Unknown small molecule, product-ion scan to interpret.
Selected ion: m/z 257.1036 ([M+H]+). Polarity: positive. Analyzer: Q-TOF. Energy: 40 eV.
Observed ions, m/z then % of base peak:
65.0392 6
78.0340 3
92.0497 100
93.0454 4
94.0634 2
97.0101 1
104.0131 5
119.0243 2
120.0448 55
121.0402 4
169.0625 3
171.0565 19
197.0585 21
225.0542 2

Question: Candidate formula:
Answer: C13H12N4O2
Question: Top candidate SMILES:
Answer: Cc1ncccc1C(=O)Nc1cccc(C(N)=O)n1
